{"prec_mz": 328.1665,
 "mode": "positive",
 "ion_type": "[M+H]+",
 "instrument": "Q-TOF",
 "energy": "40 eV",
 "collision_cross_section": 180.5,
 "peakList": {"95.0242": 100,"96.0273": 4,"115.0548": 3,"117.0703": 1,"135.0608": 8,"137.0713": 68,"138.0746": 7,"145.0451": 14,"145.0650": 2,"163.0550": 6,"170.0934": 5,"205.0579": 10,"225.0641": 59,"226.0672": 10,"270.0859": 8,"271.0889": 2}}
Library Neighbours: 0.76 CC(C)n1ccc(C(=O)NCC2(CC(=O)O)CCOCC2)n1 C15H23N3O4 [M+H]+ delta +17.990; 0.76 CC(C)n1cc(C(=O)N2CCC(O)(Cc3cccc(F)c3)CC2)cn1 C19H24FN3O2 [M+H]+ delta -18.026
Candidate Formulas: C18H21N3O3 (+2.8 ppm), C9H26N7O2PS (-4.3 ppm), C18H21F4N (-5.5 ppm), C15H25N3O3S (-7.5 ppm), C18H24ClF2N (+8.2 ppm); 35 CHNOPSFCl formulas within 10 ppm
Formula: C18H21N3O3
Precursor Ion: C18H22N3O3+
Fragments: 270.0859 C14H12N3O3+; 137.0713 C7H9N2O+; 95.0242 C4H3N2O+
Smiles: CC(C)n1ccc(C(=O)N2CC(C(=O)O)C(c3ccccc3)C2)n1
